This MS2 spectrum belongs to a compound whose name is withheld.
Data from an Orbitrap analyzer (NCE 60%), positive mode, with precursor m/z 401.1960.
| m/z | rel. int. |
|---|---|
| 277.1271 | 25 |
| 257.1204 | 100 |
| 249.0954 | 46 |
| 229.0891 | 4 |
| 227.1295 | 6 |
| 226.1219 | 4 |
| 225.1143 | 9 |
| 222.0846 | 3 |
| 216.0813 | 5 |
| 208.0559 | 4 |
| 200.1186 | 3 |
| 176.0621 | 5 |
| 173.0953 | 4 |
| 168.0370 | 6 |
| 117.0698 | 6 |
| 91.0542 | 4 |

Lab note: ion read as [M+H]+, so M = 401.1960 - 1.0073 = 400.1887 Da.
Against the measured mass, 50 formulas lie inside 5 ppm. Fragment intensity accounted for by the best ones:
C17H21FN10O +0.8 ppm, 100%
C19H32F4S2 +1.4 ppm, 88%
C22H23F3N4 +3.1 ppm, 100%
Tied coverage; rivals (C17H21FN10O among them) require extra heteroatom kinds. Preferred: C22H23F3N4, +3.1 ppm, RDBE 12.
What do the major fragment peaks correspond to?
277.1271 C14H15F2N4+, loss of C8H9F
257.1204 C14H14FN4+, loss of C8H10F2
249.0954 C12H11F2N4+, loss of C10H13F
225.1143 C13H13N4+, loss of C9H11F3
168.0370 C7H4F2N3+, loss of C15H20FN
Result: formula C22H23F3N4, SMILES FC(F)(F)c1c(N2CCC(c3ccccc3)CC2)ccn2c(CC3CC3)nnc12
